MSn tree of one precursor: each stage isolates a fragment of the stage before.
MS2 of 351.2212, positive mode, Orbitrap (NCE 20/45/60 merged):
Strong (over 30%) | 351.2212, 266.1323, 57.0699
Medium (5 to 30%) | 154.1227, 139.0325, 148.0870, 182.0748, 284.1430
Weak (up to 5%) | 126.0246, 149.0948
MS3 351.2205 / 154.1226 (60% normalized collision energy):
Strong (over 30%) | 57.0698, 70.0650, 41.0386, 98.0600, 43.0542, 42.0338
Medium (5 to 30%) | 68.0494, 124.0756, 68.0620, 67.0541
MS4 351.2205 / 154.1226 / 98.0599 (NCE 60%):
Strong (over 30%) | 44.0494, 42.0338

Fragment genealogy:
C18H31N4OS+, minus C9H15N3S gives C9H16NO+, minus C4H8 gives C5H8NO+
ADDUCT: [M+H]+
FORMULA: C18H30N4OS
NAME: 2,2-DIMETHYL-1-(4-{4-[(PIPERIDIN-1-YL)METHYL]-1,3-THIAZOL-2-YL}PIPERAZIN-1-YL)PROPAN-1-ONE
SMILES: CC(C)(C)C(=O)N1CCN(c2nc(CN3CCCCC3)cs2)CC1
